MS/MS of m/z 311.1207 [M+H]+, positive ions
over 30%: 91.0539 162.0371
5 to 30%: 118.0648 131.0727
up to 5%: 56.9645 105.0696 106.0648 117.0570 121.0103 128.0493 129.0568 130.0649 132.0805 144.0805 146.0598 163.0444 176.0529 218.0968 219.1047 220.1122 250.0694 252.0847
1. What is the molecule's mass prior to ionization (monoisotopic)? 310.1140
2. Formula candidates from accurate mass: C7H18ClF3N6O2 (+0.8 ppm), C10H14N8O4 (-1.2 ppm), C18H18N2OS (-1.8 ppm); 22 CHNOPSFCl formulas within 5 ppm
3. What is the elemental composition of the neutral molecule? C18H18N2OS
4. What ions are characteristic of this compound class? 91.0539 = benzyl/tropylium
5. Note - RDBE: 11
6. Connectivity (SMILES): S(CC(=O)NCc1ccccc1)c1cn(C)c2ccccc12
7. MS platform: Orbitrap ID-X
8. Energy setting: NCE 60
